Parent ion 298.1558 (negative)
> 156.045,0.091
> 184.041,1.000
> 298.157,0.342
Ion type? [M-H]-. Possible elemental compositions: C17H21N3O2 (-1.0 ppm), C10H18FN9O (+4.2 ppm), C10H26FN5S2 (+5.7 ppm); 22 CHNOPSFCl formulas within 10 ppm. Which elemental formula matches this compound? C17H21N3O2. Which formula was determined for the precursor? C17H20N3O2-. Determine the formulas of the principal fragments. 184.041 C11H6NO2-; 156.045 C10H6NO-. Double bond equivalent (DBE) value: 9. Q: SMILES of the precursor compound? CNC1CCCN(C(=O)Cc2cc3ccccc3[nH]c2=O)C1. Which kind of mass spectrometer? Bruker timsTOF Pro 2. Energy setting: stepped 20/40/60 eV. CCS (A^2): 167.4.
